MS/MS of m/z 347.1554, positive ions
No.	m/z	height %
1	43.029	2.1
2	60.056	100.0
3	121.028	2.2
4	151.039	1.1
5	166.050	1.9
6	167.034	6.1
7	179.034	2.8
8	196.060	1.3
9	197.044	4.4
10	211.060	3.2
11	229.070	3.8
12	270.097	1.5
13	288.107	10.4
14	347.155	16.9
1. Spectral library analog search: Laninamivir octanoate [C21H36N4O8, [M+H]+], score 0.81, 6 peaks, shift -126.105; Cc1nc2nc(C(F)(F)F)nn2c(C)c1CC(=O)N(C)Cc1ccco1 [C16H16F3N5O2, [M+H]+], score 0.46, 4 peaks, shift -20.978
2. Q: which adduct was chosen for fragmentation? [M+H]+
3. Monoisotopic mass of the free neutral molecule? 346.1488
4. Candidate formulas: C13H22N4O7 (-2.1 ppm), C13H28ClFN2O3S (-3.5 ppm), C10H22F3N6O2P (-3.7 ppm); 35 CHNOPSFCl formulas within 5 ppm
5. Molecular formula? C13H22N4O7
6. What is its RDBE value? 5
7. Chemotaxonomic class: Carboxylic acids and derivatives / Carboxylic acid derivatives
8. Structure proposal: C(OC)(C(O)CO)C1OC(C(=O)O)=CC(N=C(N)N)C1NC(C)=O
9. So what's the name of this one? Laninamivir
10. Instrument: Orbitrap ID-X
11. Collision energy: 20% (normalized)
